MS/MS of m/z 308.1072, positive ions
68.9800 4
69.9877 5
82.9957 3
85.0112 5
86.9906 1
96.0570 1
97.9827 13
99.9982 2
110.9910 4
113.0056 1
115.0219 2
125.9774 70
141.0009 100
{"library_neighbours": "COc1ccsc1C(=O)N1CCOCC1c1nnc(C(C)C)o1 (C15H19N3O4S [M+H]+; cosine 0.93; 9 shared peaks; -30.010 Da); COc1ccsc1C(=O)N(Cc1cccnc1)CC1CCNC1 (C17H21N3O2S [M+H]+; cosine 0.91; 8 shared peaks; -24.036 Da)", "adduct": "[M+H]+", "formula": "C14H17N3O3S", "precursor_ion": "C14H18N3O3S+", "smiles": "COc1ccsc1C(=O)Nc1cnn(CC2CCCO2)c1", "name": "3-methoxy-N-{1-[(oxolan-2-yl)methyl]-1H-pyrazol-4-yl}thiophene-2-carboxamide", "instrument": "Bruker timsTOF Pro 2", "collision_energy": "60 eV", "ccs": "174.9"}
